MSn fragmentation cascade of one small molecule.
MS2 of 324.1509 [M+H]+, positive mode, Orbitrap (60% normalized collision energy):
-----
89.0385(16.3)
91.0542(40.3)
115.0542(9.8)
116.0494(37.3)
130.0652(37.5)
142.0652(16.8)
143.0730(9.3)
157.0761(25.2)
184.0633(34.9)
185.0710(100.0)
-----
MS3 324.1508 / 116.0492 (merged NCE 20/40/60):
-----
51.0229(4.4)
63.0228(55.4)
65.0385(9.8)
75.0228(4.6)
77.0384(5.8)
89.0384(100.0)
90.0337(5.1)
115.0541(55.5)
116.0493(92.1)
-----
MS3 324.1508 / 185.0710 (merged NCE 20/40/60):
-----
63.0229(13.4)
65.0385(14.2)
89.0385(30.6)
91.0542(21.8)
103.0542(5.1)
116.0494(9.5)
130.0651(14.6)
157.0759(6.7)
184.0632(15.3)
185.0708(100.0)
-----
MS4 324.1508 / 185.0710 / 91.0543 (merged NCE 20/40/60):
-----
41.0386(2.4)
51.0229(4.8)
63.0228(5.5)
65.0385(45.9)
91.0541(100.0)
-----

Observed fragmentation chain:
C19H19FN3O+, minus C11H13FN2O gives C8H6N+
C19H19FN3O+, minus C8H10FN gives C11H9N2O+, minus C4H2N2O gives C7H7+
What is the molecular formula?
C19H18FN3O
Propose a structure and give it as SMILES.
Fc1ccccc1CCNCc1cccc(Oc2ncccn2)c1
